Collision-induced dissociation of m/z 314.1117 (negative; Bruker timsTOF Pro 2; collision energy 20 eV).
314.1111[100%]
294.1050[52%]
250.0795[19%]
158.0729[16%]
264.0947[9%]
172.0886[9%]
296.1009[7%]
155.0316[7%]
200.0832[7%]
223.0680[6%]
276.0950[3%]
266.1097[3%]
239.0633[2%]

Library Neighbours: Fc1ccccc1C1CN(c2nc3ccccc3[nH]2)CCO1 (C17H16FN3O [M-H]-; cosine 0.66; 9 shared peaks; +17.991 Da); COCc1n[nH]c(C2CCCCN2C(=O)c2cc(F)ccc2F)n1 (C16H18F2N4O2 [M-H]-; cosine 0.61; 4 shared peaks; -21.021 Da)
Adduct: [M-H]-
Formula: C17H15F2N3O
Fragments: 296.1009 C17H12F2N3-; 294.1050 C17H13FN3O-; 264.0947 C16H11FN3-; 200.0832 C11H10N3O-; 158.0729 C9H8N3-; 155.0316 C8H5F2O-
Smiles: Fc1ccc(C2CN(c3nc4ccccc4[nH]3)CCO2)c(F)c1
